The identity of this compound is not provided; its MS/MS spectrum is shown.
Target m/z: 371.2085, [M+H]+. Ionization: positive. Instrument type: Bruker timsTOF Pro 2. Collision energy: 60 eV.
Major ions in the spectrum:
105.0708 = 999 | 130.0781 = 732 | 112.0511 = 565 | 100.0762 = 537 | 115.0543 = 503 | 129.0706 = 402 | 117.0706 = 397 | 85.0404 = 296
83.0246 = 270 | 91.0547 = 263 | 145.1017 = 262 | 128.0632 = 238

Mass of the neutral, [M+H]+ basis: 371.2085 - 1.0073 = 370.2012 Da
Only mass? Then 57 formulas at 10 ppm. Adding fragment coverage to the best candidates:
C13H26N10OS +0.1 ppm, 100%
C17H27FN4O4 -1.1 ppm, 100%
C20H26N4O3 +2.0 ppm, 100%
C18H31N2O4P -2.5 ppm, 100%
C15H27ClN8O +4.3 ppm, 100%
Rather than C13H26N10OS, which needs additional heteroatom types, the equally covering C20H26N4O3 is selected (+2.0 ppm, RDBE 10).
Reading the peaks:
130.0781 C10H10+, loss of C10H17N4O3
129.0706 C10H9+, loss of C10H18N4O3
117.0706 C9H9+, loss of C11H18N4O3
115.0543 C9H7+, loss of C11H20N4O3
112.0511 C4H6N3O+, loss of C16H21NO2
105.0708 C8H9+, loss of C12H18N4O3
100.0762 C5H10NO+, loss of C15H17N3O2; methylene-morpholinium
85.0404 C3H5N2O+, loss of C17H22N2O2
83.0246 C3H3N2O+, loss of C17H24N2O2
The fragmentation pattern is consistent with c1(C)ccccc1C1CC(NC(=O)N2CC(C)OC(c3nnc(C)o3)C2)C1, formula C20H26N4O3.
Spatial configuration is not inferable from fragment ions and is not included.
